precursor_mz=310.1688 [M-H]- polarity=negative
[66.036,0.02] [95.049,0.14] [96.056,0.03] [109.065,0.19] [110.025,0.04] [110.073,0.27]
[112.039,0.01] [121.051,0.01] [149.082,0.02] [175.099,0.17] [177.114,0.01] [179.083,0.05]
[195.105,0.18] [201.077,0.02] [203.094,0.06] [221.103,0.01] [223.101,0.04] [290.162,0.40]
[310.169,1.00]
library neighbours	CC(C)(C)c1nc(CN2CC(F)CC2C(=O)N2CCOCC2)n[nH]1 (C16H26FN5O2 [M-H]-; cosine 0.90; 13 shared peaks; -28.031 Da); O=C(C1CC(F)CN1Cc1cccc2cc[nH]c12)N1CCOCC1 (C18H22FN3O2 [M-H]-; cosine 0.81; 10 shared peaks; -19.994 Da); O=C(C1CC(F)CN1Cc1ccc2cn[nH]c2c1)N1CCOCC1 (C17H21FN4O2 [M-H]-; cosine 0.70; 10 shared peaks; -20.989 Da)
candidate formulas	C14H22FN5O2 (+1.0 ppm), C11H23F2N5O3 (-2.6 ppm), C15H31Cl2NO (-7.0 ppm), C11H26FN5O2S (-9.8 ppm); 20 CHNOPSFCl formulas within 10 ppm
formula	C14H22FN5O2
fragments	290.162 C14H20N5O2-, 203.094 C10H11N4O-, 195.105 C9H12FN4-, 179.083 C9H11N2O2-, 175.099 C9H11N4-, 110.073 C5H8N3-, 109.065 C7H9O-, 95.049 C6H7O-
smiles	FC1CC(C(=O)N2CCOCC2)N(Cc2n[nH]c(CC)n2)C1
instrument	Bruker timsTOF Pro 2
collision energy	stepped 20/40/60 eV
ccs	170.5
